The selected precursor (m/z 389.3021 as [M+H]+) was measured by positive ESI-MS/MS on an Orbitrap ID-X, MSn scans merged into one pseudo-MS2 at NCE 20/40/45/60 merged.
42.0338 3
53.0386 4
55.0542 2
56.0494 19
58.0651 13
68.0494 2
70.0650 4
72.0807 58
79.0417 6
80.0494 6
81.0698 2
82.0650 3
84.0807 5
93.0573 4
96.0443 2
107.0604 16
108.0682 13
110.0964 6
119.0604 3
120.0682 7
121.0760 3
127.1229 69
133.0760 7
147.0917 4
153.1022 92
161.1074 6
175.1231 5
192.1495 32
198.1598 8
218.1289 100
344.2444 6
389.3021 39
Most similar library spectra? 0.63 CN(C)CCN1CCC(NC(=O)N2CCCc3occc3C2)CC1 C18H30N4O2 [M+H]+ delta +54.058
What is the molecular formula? C21H36N6O
Elemental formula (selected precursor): C21H37N6O+
Annotate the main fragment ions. 218.1289 C12H16N3O+, 192.1495 C11H18N3+, 153.1022 C8H13N2O+, 127.1229 C7H15N2+, 107.0604 C6H7N2+, 72.0807 C4H10N+, 58.0651 C3H8N+, 56.0494 C3H6N+
Inferred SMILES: CN(C)CCN1CCC(NC(=O)NCC2CCN(c3ccncc3)CC2)CC1
